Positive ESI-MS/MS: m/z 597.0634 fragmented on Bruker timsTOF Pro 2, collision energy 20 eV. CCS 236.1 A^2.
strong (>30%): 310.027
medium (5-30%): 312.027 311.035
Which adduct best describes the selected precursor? [2M+Na]+
Q: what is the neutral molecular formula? C12H14ClNO3S
Assign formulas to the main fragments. 310.027 C12H14ClNNaO3S+
